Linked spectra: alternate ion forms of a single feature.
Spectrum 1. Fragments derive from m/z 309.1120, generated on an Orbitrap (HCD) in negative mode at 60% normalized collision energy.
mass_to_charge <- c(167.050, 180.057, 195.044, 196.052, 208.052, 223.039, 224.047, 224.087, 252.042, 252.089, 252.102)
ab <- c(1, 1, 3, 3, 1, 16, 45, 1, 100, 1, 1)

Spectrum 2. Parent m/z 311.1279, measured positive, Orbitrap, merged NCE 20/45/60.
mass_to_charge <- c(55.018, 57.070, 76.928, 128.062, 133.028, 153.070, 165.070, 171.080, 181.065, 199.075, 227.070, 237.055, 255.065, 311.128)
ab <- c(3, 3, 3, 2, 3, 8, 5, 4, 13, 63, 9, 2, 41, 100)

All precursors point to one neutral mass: 310.1193 from 309.1120 as [M-H]-; 310.1206 from 311.1279 as [M+H]+.
formula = C19H18O4
fragments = from the [M+H]+ precursor, 255.065 C15H11O4+, 227.070 C14H11O3+, 57.070 C4H9+
smiles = O=c1oc2cc(O)ccc2cc1-c1ccc(OCCCC)cc1
